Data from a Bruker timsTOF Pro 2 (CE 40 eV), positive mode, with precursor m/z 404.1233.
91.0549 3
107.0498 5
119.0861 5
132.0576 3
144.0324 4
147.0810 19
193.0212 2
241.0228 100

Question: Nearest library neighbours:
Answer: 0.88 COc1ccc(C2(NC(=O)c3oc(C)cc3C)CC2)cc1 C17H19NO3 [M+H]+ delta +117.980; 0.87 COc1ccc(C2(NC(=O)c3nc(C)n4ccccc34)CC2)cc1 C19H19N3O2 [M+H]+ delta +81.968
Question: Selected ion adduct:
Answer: [M+H]+
Question: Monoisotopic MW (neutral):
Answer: 403.1144
Question: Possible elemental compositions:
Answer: C17H23ClF5NS (+0.1 ppm), C20H16F3N3O3 (+4.1 ppm), C11H23Cl2N7O5 (+5.6 ppm), C12H20F3N5O5S (+5.7 ppm), C14H19ClF5N5O (-9.4 ppm); 163 CHNOPSFCl formulas within 10 ppm
Question: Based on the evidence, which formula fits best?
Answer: C20H16F3N3O3
Question: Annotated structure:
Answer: O=C(c1cccc(-c2noc(C(F)(F)F)n2)c1)N1CCCC1c1ccc(O)cc1
